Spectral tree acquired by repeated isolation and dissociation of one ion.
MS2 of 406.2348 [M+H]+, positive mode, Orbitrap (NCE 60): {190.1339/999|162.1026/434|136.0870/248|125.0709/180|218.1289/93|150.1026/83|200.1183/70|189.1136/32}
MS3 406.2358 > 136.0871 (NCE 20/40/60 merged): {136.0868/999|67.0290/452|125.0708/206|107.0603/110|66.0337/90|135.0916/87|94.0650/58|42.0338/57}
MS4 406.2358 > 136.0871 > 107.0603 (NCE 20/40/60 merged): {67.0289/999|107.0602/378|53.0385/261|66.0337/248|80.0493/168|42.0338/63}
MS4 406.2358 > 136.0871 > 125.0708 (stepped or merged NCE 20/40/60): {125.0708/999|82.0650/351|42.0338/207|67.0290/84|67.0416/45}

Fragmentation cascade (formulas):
C22H28N7O+ -(C15H18N4O)-> C7H10N3+ -(CH3N)-> C6H7N2+
Formula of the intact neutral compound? C22H27N7O. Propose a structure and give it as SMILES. Cc1cc(C)nc(N2CCCC(C(=O)Nc3n[nH]c(CCc4ccccc4)n3)C2)n1.
